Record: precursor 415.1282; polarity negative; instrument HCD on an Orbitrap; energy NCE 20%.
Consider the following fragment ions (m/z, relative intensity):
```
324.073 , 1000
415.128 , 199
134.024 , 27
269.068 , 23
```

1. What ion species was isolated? [M-H]-
2. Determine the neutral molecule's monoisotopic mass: 416.1372
3. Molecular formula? C24H20N2O5
4. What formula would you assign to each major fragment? 324.073 C17H12N2O5-
5. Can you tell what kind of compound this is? Organoheterocyclic compounds > Azoles > Pyrazoles
6. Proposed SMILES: COC(=O)c1ccc(Oc2cn[nH]c2-c2ccc(OCc3ccccc3)cc2O)cc1
7. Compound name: methyl 4-({3-[4-(benzyloxy)-2-hydroxyphenyl]-1H-pyrazol-4-yl}oxy)benzoate
